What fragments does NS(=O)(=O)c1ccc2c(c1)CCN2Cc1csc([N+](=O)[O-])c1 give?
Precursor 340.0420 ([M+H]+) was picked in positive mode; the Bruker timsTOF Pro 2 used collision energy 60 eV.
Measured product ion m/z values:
69.987  18%
96.003  100% [C5H4S+]
117.058  40% [C8H7N+]
118.066  82% [C8H8N+]
132.081  21% [C9H10N+]
134.061  58%
141.996  33% [C5H4NO2S+]
156.081  21%
Collision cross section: 180.1
